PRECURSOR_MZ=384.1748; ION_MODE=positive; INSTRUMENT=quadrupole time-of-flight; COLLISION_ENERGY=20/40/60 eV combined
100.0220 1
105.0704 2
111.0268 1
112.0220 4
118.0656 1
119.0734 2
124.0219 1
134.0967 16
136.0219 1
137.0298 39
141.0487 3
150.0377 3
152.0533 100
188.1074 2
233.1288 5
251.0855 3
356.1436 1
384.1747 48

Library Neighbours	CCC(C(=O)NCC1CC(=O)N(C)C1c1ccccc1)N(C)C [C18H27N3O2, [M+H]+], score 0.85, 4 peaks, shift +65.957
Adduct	[M+H]+
Formula	C21H25N3O2S
Fragments	233.1288 C13H17N2O2+; 152.0533 C8H10NS+; 137.0298 C7H7NS+; 134.0967 C9H12N+; 112.0220 C5H6NS+
Name	1-(2,3-dimethylphenyl)-N-[1-(4-methyl-1,3-thiazol-2-yl)cyclobutyl]-5-oxopyrrolidine-3-carboxamide
Smiles	c1(C2(NC(=O)C3CC(=O)N(c4cccc(C)c4C)C3)CCC2)nc(C)cs1
